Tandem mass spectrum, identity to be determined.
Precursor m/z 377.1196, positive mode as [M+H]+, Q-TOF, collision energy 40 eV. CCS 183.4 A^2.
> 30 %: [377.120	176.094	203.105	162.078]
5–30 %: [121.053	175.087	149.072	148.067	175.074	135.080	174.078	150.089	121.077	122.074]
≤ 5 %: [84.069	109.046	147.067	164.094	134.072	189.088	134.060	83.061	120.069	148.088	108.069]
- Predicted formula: C16H17FN6O2S
- Propose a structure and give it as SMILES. Cc1cc(F)ccc1S(=O)(=O)N1CCN(c2ccc3nncn3n2)CC1
